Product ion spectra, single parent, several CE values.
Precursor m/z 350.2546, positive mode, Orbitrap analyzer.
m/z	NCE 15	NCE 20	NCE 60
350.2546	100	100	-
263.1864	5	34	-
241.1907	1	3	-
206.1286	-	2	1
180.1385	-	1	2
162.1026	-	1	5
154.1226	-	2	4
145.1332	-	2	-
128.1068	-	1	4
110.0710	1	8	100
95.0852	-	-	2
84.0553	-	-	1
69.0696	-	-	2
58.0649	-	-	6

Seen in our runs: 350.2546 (C18H32N5O2+) tops the low-energy scan, 110.0710 (C5H8N3+) tops the high-energy scan.
Adduct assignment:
[M+H]+
Best-fit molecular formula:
C18H31N5O2
Write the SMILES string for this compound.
CC1Nc2ccnn2C(C)C1CCC(=O)NCC(C)N1CCOCC1
